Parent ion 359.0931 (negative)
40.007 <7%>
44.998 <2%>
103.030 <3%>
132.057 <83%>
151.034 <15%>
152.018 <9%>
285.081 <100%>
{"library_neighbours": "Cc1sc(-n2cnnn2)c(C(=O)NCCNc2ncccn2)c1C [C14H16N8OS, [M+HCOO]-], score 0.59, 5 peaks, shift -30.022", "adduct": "[M+HCOO]-", "candidate_formulas": "C14H14N6OS (-0.3 ppm), C13H16ClFN4O2 (+1.0 ppm), C11H23O6PS (-1.3 ppm), C19H16F2S (+2.6 ppm), C11H21ClFN2O3P (-4.3 ppm); 31 CHNOPSFCl formulas within 5 ppm", "formula": "C14H14N6OS", "fragments": "152.018 C7H6NOS-", "smiles": "Cc1sc(-n2cnnn2)c(C(=O)NCc2ccccn2)c1C", "instrument": "Orbitrap ID-X, MSn scans merged into one pseudo-MS2", "collision_energy": "merged NCE 15/20/40/60"}
